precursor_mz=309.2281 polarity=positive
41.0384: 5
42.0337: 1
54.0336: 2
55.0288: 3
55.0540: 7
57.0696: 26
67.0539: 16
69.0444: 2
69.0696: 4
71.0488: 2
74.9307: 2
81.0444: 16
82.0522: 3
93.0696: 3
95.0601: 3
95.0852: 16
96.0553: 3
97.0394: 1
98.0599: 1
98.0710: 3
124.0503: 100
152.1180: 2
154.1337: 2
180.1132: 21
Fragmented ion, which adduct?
[M+H]+
Neutral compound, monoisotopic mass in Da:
308.2212
Determine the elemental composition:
C16H28N4O2
Fragment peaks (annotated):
180.1132 C9H14N3O+; 124.0503 C5H6N3O+; 95.0852 C7H11+; 81.0444 C4H5N2+; 57.0696 C4H9+
Do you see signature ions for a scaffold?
57.0696 = butyl cation
Molecular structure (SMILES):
CCCCn1ncc(NC(=O)NCC2CCOC(C)C2)c1C
Instrument:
Orbitrap ID-X
Collision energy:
60% (normalized)
